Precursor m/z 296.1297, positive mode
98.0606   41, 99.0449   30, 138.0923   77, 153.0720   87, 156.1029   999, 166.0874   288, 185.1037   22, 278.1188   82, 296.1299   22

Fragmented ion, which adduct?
[M+H]+
Which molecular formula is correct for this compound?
C15H18FNO4
Top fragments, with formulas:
278.1188 C15H17FNO3+, 156.1029 C8H14NO2+, 153.0720 C9H10FO+, 99.0449 C5H7O2+, 98.0606 C5H8NO+
Identify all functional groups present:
carboxylic acid, amide, benzene ring, aryl fluoride
Identify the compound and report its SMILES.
OC(=O)C1CC(NC(=O)C(C)(C)Oc2ccc(F)cc2)C1
MS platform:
Bruker timsTOF Pro 2
Which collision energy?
20 eV
CCS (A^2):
166.8
